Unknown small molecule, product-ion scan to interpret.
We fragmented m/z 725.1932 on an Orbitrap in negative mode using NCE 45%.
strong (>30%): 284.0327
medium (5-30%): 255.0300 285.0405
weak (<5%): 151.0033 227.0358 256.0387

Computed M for [M-H]-: 725.1932 + 1.0073 = 726.2005
Within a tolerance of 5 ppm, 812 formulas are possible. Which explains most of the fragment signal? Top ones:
C30H40F2O16S 0.0 ppm, 100%
C40H27N10O3P -0.1 ppm, 100%
C26H31FN10O14 -0.1 ppm, 100%
C38H35F4O8P -0.1 ppm, 100%
C32H38O19 -0.3 ppm, 100%
Tied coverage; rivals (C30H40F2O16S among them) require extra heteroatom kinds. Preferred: C32H38O19, -0.3 ppm, RDBE 14.
Fragment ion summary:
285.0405 C15H9O6-, loss of C17H28O13
284.0327 C15H8O6-, loss of C17H29O13
255.0300 C14H7O5-, loss of C18H30O14
Substructures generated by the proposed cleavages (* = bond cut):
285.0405 *Oc1c(-c2ccc(O)cc2)oc2cc(O)cc(O)c2c1=O
284.0327 *Oc1c(-c2ccc(O)cc2)oc2cc(O)cc(O)c2c1=O
Predicted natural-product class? Shikimates and Phenylpropanoids / Flavonoids
From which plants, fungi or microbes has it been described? Vicia faba, Phaseolus vulgaris and others
We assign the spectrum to Camelliaside B, formula C32H38O19, SMILES CC1OC(OCC2OC(Oc3c(-c4ccc(O)cc4)oc4cc(O)cc(O)c4c3=O)C(OC3OCC(O)C(O)C3O)C(O)C2O)C(O)C(O)C1O.
